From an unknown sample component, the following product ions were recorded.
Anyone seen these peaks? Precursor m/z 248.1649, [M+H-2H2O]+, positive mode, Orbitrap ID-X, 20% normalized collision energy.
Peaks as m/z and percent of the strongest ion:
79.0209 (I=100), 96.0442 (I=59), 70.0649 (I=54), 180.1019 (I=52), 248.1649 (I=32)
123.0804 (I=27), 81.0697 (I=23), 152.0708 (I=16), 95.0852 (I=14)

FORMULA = C15H25NO4
GROUPS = amide, ketone, alcohol
SMILES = C(=O)(CCCCC(O)C(C)O)C(C)C(=O)N1C=CCC1
